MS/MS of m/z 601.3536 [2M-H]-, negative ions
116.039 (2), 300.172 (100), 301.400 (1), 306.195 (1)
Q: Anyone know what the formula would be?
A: C17H23N3O2
Q: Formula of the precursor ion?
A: C34H45N6O4-
Q: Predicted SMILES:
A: CC(C)(CNC(=O)c1cnc2cc[nH]c2c1)C1CCOCC1
Q: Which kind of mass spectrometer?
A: Bruker timsTOF Pro 2
Q: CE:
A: 40 eV
